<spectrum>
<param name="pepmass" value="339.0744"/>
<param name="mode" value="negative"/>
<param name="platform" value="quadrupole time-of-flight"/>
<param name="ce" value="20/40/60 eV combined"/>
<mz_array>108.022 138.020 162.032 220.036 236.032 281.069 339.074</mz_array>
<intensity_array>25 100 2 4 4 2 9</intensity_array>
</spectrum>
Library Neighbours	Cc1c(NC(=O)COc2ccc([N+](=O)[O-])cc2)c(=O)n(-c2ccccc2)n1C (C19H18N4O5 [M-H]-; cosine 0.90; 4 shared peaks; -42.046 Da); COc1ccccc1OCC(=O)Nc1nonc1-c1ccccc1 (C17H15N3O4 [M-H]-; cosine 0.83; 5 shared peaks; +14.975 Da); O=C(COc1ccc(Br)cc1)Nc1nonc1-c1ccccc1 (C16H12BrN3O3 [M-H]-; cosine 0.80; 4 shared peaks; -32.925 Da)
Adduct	[M-H]-
Candidate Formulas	C9H18F2O11 (-0.1 ppm), C16H12N4O5 (+2.7 ppm), C7H17ClF3N6O2P (+7.5 ppm), C9H17FN6O3S2 (+8.6 ppm), C13H19Cl2F5 (+9.6 ppm); 98 CHNOPSFCl formulas within 10 ppm
Formula	C16H12N4O5
Groups	amide, nitro, benzene ring
Smiles	O=C(COc1ccc([N+](=O)[O-])cc1)Nc1nonc1-c1ccccc1
